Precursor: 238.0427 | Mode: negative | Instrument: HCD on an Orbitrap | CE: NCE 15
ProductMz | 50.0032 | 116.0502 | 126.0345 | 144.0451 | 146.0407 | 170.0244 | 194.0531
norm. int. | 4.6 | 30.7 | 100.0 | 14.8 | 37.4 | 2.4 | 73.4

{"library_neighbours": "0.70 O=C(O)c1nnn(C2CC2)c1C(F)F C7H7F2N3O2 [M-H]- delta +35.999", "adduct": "[M-H]-", "formula": "C10H7F2N3O2", "neutral_losses": "CO2 (carbon dioxide) to 194.0531", "rdbe": "8", "smiles": "O=C(O)c1nnn(-c2ccccc2)c1C(F)F"}
